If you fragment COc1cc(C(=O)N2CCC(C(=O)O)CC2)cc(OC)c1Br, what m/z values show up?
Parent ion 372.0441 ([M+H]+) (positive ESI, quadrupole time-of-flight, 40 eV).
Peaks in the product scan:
mz: 108.0577 | intensity: 0.07
mz: 154.9501 | intensity: 0.09
mz: 169.9365 | intensity: 0.02
mz: 186.9759 | intensity: 0.13
mz: 199.9473 | intensity: 0.17
mz: 214.9708 | intensity: 0.31
mz: 242.9654 | intensity: 1.00
